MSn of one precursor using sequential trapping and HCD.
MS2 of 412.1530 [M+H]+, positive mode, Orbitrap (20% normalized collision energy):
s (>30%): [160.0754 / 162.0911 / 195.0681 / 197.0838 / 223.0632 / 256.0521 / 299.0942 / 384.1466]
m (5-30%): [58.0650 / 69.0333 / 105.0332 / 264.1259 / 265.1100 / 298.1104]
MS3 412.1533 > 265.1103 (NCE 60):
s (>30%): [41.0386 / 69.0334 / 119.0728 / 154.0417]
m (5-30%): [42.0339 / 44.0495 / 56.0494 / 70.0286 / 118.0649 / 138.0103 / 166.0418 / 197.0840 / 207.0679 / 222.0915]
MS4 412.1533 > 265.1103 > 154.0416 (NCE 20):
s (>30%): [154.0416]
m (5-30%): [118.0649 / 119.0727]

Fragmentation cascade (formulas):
C21H23ClN5O2+ -(C7H5N3O)-> C14H18ClN2O+ -(C6H9NO)-> C8H9ClN+
formula	C21H22ClN5O2
smiles	CCC(C(=O)N1CCN(c2cccc(Cl)c2)CC1)n1nnc2ccccc2c1=O
